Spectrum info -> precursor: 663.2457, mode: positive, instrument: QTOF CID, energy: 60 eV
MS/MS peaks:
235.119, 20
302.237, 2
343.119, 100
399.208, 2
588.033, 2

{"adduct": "[2M+Na]+", "formula": "C15H17FN4O3", "precursor_ion": "C30H34F2N8NaO6+", "rdbe": "9", "smiles": "COc1cc(C(=O)N2CCC(O)(Cn3ccnn3)C2)ccc1F", "name": "1-(4-fluoro-3-methoxybenzoyl)-3-[(1H-1,2,3-triazol-1-yl)methyl]pyrrolidin-3-ol"}
